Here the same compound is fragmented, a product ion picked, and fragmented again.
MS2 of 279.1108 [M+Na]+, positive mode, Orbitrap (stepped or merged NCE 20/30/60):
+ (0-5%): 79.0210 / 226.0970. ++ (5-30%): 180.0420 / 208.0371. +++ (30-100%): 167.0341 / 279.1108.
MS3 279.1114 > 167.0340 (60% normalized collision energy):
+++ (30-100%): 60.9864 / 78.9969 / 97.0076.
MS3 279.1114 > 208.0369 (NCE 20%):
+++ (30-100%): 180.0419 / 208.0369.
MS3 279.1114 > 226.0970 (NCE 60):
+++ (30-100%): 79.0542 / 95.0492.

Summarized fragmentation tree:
C15H16N2NaO2+ -(C6H10NO)-> C9H6NNaO+
C15H16N2NaO2+ -(C4H9N)-> C11H7NNaO2+
1. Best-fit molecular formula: C15H16N2O2
2. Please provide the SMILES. CC1CN(C(=O)COc2cccc3cccnc23)C1
